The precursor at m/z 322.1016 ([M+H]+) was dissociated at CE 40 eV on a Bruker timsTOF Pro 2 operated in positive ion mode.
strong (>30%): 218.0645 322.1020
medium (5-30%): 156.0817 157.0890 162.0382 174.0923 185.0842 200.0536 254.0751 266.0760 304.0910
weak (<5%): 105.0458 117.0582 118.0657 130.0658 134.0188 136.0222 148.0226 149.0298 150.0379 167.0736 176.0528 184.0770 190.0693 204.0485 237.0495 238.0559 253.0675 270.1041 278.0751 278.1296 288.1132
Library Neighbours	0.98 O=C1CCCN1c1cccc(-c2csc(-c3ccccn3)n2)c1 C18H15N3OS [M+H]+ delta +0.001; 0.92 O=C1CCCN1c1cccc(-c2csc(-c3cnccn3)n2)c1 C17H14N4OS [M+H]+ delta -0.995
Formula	C18H15N3OS
Fragments	304.0910 C18H14N3S+; 266.0760 C15H12N3S+; 254.0751 C14H12N3S+; 200.0536 C12H10NS+; 162.0382 C9H8NS+
Neutral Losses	H2O (water) to 304.0910
Rdbe	13
Smiles	O=C1CCCN1c1cccc(-c2csc(-c3cccnc3)n2)c1
